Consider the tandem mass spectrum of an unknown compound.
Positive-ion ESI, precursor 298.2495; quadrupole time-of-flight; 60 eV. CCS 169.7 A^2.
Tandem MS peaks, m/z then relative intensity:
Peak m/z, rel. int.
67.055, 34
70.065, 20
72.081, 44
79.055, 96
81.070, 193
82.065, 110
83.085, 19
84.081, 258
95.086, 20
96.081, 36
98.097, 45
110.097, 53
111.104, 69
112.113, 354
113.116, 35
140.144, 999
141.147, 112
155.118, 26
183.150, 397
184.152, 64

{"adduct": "[M+H]+", "formula": "C16H31N3O2", "smiles": "CCN1CCC(CCNC(=O)NC2(CO)CCCC2)CC1"}
